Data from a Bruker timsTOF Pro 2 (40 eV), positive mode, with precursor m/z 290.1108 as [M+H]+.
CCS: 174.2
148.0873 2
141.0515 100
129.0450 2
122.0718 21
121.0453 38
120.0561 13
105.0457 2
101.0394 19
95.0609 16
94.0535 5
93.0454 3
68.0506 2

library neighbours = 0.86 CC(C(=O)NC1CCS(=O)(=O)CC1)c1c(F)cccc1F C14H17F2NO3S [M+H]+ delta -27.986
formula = C15H13F2N3O
fragments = 141.0515 C8H7F2+; 122.0718 C6H8N3+; 121.0453 C8H6F+; 120.0561 C6H6N3+; 95.0609 C5H7N2+
smiles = C1c2cncnc2CN1C(=O)C(C)c1ccc(F)cc1F
